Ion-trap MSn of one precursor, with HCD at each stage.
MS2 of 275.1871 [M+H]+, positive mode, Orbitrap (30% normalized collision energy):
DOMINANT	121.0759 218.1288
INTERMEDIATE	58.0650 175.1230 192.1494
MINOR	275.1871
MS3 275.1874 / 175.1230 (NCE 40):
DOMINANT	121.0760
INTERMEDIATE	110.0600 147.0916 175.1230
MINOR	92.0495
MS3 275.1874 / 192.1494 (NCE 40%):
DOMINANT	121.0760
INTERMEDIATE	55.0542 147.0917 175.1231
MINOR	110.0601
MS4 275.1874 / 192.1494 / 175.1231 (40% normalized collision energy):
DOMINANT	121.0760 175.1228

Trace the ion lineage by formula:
C15H23N4O+, minus C4H8N2O gives C11H15N2+
C15H23N4O+, minus C4H5NO gives C11H18N3+, minus H3N gives C11H15N2+
Formula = C15H22N4O
Smiles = Cc1cccc(N2CCC(NC(=O)NC3CC3)CC2)n1
